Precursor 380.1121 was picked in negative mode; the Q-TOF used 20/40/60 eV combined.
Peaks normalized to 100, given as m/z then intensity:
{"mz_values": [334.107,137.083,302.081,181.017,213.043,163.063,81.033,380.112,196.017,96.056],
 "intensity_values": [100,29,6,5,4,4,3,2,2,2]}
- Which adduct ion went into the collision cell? [M+HCOO]-
- Which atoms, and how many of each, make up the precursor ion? C16H19ClN5O4-
- For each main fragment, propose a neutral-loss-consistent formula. 334.107 C15H17ClN5O2-, 302.081 C14H13ClN5O-, 213.043 C9H10ClN2O2-, 181.017 C8H6ClN2O-, 137.083 C6H9N4-
- Give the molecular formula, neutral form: C15H18ClN5O2
- Propose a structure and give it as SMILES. COc1cc(Cl)ccc1CNC(=O)NC1CCc2ncnn2C1
- Putative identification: 1-[(4-chloro-2-methoxyphenyl)methyl]-3-{5H,6H,7H,8H-[1,2,4]triazolo[1,5-a]pyridin-6-yl}urea
